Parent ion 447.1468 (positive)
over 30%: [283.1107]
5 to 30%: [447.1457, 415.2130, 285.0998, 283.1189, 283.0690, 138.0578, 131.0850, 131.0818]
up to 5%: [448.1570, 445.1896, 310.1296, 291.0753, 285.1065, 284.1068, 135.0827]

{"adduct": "[M+K]+", "candidate_formulas": "C19H28N4O4S (+1.3 ppm), C14H26ClF5N6 (+2.2 ppm), C17H30FN2O6P (+2.7 ppm), C21H32Cl2F2O (+9.3 ppm), C22H24N4O4 (+9.5 ppm); 117 CHNOPSFCl formulas within 10 ppm", "formula": "C19H28N4O4S", "fragments": "283.1107 C13H19N2O3S+", "smiles": "N1(Cc2noc(C(C)(C)C)n2)CCN(S(=O)(=O)c2ccc(OCC)cc2)CC1", "name": "1-[(5-tert-butyl-1,2,4-oxadiazol-3-yl)methyl]-4-(4-ethoxybenzenesulfonyl)piperazine", "instrument": "Bruker timsTOF Pro 2", "collision_energy": "20 eV", "ccs": "212.4"}
